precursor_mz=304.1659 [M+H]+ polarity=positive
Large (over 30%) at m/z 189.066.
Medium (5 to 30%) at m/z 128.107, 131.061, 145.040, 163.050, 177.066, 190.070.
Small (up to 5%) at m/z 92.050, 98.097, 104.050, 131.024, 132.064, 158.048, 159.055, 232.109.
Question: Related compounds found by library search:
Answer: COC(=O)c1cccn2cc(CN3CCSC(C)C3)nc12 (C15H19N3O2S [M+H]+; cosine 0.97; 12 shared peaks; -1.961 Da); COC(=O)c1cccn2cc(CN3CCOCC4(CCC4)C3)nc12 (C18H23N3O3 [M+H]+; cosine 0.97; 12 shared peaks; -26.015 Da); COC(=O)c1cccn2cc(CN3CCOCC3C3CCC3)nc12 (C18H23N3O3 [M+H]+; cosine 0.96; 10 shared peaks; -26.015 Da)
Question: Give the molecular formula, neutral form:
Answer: C16H21N3O3
Question: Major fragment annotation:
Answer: 189.066 C10H9N2O2+; 145.040 C8H5N2O+; 131.061 C8H7N2+
Question: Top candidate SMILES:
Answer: COC(=O)c1cccn2cc(CN3CCOC(C)(C)C3)nc12
Question: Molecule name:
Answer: methyl 2-[(2,2-dimethylmorpholin-4-yl)methyl]imidazo[1,2-a]pyridine-8-carboxylate
Question: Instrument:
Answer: Bruker timsTOF Pro 2
Question: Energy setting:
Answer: 40 eV
Question: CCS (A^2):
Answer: 172.3
